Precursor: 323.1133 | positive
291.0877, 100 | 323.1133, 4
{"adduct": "[M+H]+", "neutral_mass": "322.1066", "formula": "C17H14N4O3", "name": "methyl 2-{[(1-phenyl-1H-1,2,4-triazol-3-yl)carbonyl]amino}benzoate", "smiles": "COC(=O)c1ccccc1NC(=O)c1ncn(-c2ccccc2)n1", "instrument": "Orbitrap ID-X", "collision_energy": "NCE 15%"}
